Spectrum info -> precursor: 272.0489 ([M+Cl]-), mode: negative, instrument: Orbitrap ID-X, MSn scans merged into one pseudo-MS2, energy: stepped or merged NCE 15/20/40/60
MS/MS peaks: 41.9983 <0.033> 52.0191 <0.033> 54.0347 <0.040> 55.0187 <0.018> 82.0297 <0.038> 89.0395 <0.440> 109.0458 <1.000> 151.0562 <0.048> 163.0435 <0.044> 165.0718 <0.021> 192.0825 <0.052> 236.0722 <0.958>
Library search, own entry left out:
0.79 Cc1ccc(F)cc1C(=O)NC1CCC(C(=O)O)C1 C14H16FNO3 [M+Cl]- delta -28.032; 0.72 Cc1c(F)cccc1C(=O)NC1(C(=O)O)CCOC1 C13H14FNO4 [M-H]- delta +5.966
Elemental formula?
C12H12FNO3
Major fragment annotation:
236.0722 C12H11FNO3-; 192.0825 C11H11FNO-; 163.0435 C9H6FNO-; 109.0458 C7H6F-; 89.0395 C7H5-
In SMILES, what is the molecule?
Cc1cc(F)cc(C(=O)NC2(C(=O)O)CC2)c1
